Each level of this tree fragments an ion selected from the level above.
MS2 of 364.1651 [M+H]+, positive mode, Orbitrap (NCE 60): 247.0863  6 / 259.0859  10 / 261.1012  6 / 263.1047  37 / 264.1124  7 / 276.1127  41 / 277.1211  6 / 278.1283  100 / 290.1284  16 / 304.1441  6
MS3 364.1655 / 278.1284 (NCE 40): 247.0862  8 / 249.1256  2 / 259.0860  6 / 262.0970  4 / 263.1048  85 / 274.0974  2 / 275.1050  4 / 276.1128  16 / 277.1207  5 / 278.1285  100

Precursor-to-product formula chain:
C21H22N3O3+, minus C4H6O2 gives C17H16N3O+
Q: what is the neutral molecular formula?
C21H21N3O3
Give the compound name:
Ozenoxacin
Structure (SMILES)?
CNc1ncc(-c2ccc3c(=O)c(C(=O)O)cn(C4CC4)c3c2C)cc1C
